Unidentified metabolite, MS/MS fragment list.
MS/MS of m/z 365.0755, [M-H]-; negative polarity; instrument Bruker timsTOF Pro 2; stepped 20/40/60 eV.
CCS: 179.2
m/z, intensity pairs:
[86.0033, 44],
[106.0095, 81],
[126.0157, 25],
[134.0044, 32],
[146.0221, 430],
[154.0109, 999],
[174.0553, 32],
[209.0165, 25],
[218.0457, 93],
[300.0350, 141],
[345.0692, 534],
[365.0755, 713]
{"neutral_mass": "366.0827", "precursor_ion": "C17H12F3N2O4-", "fragments": "345.0692 C17H11F2N2O4-, 154.0109 C7H2F2NO-, 146.0221 C6H3F3N-", "neutral_losses": "FH (hydrogen fluoride) to 345.0692", "formula": "C17H13F3N2O4", "rdbe": "11", "groups": "amide; benzene ring; aryl fluoride", "smiles": "O=C(CNC(=O)c1cccc2c1OCCO2)Nc1ccc(F)c(F)c1F", "name": "2-[(2,3-dihydro-1,4-benzodioxin-5-yl)formamido]-N-(2,3,4-trifluorophenyl)acetamide"}
